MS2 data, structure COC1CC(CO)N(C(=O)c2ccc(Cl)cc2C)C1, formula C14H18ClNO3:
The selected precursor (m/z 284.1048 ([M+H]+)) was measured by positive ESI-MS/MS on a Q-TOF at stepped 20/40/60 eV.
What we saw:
(82.065,2) = C5H8N+|(89.039,12) = C7H5+|(99.000,7)|(114.092,14) = C6H12NO+|(125.016,61) = C7H6Cl+|(153.011,100) = C8H6ClO+|(266.095,3) = C14H17ClNO2+|(284.106,11) = C14H19ClNO3+
